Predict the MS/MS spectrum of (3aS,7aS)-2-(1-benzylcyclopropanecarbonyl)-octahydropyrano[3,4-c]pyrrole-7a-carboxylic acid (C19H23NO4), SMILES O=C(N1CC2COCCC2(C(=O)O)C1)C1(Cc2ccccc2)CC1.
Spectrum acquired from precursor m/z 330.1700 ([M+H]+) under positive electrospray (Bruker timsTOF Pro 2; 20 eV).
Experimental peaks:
large:
159.081 [C11H11O+],330.171 [C19H24NO4+]
medium:
131.086 [C10H11+],198.077 [C9H12NO4+],126.092 [C7H12NO+]
small:
170.082 [C8H12NO3+],117.071 [C9H9+],284.165 [C18H22NO2+]
CCS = 174.7
